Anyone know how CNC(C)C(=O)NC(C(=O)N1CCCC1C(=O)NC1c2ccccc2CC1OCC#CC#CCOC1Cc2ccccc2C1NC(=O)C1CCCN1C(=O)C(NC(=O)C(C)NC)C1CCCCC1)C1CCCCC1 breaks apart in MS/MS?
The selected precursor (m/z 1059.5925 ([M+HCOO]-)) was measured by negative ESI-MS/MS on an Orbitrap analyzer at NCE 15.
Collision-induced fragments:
(114.0558,4%)
(223.1442,4%)
(227.1185,5%)
(240.1024,3%)
(245.1290,5%)
(320.1965,50%)
(338.2069,47%)
(371.1752,11%)
(451.2698,57%)
(469.2800,100%)
(561.3055,3%)
(692.3786,7%)
